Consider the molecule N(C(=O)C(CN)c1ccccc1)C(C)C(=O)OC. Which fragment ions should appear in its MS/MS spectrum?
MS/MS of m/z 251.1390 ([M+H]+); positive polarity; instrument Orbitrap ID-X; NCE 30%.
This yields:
44.049:504 [C2H6N+] 91.054:124 [C7H7+] 102.055:41 [C4H8NO2+] 103.054:23 [C8H7+] 104.070:1000 [C4H10NO2+] 120.081:53 [C8H10N+] 162.091:39 [C10H12NO+] 176.107:60 [C11H14NO+]
